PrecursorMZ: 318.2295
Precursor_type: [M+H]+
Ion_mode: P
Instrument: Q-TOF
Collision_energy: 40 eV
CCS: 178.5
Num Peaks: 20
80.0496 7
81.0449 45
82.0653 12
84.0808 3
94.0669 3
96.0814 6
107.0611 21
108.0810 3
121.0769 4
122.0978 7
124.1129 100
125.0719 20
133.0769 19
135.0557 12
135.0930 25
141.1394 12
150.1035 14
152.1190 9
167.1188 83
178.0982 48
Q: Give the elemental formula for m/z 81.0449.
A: C4H5N2+
Q: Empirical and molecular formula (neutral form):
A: C17H27N5O
Q: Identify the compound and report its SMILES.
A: C1CC(NC(=O)N2CCCCC2c2cn[nH]c2)CCN1CC=C
